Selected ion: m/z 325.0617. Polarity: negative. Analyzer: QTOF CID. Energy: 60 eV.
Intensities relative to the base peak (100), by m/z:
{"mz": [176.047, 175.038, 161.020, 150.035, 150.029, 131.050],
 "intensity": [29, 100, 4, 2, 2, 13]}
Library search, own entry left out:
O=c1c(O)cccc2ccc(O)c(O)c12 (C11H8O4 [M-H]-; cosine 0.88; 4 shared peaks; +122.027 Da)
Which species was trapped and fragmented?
[M-H]-
Possible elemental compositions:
C12H14N4O5S (+1.5 ppm), C10H16FN2O7P (+3.3 ppm), C17H17ClF2S (-5.5 ppm), C10H11ClF4N6 (+6.1 ppm); 92 CHNOPSFCl formulas within 10 ppm
Empirical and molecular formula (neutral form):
C12H14N4O5S
Structure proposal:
Cn1c(=O)[nH]c(=O)c2cc(S(=O)(=O)N3CC(C)(O)C3)cnc21
